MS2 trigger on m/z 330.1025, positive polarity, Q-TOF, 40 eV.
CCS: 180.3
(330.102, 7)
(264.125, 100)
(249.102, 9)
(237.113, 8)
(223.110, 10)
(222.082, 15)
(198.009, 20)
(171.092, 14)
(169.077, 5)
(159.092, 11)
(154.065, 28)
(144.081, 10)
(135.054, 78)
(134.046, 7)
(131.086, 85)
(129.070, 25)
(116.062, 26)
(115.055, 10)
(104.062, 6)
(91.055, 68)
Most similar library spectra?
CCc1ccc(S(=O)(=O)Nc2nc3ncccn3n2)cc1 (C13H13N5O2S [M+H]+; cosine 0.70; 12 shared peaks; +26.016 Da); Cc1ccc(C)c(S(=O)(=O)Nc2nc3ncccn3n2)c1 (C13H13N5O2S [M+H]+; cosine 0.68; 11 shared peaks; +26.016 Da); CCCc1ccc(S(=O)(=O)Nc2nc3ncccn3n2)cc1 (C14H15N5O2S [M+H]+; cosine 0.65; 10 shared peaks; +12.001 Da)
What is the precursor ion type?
[M+H]+
State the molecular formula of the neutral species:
C15H15N5O2S
Which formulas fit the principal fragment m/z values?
198.009 C5H4N5O2S+; 131.086 C10H11+; 129.070 C10H9+; 116.062 C9H8+; 91.055 C7H7+
Candidate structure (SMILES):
O=S(=O)(Nc1nc2cnccn2n1)c1ccc2c(c1)CCCC2
